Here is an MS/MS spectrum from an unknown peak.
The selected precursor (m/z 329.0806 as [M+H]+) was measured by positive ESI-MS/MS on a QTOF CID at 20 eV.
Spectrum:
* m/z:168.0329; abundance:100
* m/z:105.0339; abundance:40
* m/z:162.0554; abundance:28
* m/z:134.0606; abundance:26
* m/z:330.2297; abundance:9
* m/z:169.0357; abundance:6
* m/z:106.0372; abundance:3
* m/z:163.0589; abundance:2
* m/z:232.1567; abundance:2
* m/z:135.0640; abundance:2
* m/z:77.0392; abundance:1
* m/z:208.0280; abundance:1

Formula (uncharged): C16H13ClN4O2
What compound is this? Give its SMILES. O=C(CNC(=O)c1ccccc1)Nc1n[nH]c2c(Cl)cccc12
